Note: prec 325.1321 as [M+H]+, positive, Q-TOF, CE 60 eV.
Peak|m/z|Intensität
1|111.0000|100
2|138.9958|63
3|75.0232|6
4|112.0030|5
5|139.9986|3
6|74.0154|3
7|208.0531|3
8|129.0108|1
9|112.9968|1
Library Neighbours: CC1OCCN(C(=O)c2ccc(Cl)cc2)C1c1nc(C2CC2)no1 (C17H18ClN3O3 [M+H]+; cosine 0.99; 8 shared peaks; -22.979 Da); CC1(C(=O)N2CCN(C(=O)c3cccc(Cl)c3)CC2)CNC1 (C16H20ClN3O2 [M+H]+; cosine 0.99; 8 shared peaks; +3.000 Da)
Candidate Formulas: C9H21ClN8OS (+0.2 ppm), C16H21ClN2O3 (+2.3 ppm), C14H26ClO4P (-2.8 ppm), C16H24Cl2F2 (+7.7 ppm); 49 CHNOPSFCl formulas within 10 ppm
Formula: C16H21ClN2O3
Precursor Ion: C16H22ClN2O3+
Smiles: c1(C(=O)N2CCCN(C(CC)C(=O)O)CC2)cccc(Cl)c1
